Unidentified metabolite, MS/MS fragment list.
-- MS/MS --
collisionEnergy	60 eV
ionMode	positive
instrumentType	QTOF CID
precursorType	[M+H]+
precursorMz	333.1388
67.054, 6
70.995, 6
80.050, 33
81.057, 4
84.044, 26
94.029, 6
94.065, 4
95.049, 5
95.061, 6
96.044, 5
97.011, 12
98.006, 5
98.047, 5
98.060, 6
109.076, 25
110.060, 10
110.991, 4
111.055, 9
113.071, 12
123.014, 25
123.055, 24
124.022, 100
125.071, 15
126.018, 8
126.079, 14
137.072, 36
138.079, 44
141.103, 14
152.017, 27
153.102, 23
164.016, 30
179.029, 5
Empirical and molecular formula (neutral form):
C16H20N4O2S
Compound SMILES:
CCc1nn(C)c(OC)c1CNCc1cnc(-c2ccco2)s1
Name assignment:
[(3-ethyl-5-methoxy-1-methyl-1H-pyrazol-4-yl)methyl]({[2-(furan-2-yl)-1,3-thiazol-5-yl]methyl})amine
